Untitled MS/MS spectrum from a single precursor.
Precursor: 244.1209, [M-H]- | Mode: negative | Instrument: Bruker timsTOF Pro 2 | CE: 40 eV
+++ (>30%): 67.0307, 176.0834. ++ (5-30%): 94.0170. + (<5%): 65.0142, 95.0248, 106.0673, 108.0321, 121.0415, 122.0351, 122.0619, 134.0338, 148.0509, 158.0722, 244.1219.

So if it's [M-H]-, the molecule itself is 244.1209 + 1.0073 = 245.1282 Da.
Searched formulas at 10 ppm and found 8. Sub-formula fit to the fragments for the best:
C12H15N5O +2.1 ppm, 99%
C9H16FN5O2 -2.6 ppm, 75%
C10H20N3O2P -4.6 ppm, 75%
Best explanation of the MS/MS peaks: C12H15N5O (+2.1 ppm, RDBE 8).
Assigned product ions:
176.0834 C9H10N3O-, loss of C3H4N2
67.0307 C3H3N2-, loss of C9H11N3O
65.0142 C3HN2-, loss of C9H13N3O
Annotation: O=C(c1ccn[nH]1)N1CCCC(n2cccn2)C1, C12H15N5O
